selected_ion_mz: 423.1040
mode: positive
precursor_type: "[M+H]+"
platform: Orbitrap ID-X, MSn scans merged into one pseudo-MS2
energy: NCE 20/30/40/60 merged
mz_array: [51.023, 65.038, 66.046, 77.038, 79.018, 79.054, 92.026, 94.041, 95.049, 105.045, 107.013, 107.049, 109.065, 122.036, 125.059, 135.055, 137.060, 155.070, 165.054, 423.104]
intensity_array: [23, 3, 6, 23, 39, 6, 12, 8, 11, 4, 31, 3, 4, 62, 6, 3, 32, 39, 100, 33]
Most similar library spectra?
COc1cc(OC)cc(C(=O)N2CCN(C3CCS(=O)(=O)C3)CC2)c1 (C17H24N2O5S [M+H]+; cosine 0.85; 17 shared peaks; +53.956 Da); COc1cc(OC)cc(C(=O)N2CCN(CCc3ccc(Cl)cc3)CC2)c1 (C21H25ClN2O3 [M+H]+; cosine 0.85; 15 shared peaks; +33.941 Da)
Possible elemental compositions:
C19H22N2O5S2 (-0.7 ppm), C16H20F2N2O7S (+1.9 ppm), C12H19FN8O4S2 (+3.0 ppm); 131 CHNOPSFCl formulas within 5 ppm
Best-fit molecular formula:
C19H22N2O5S2
Are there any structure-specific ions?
77.038 = phenyl
Structural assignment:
COc1cc(OC)cc(C(=O)N2CC3CC2CC3NS(=O)(=O)c2cccs2)c1
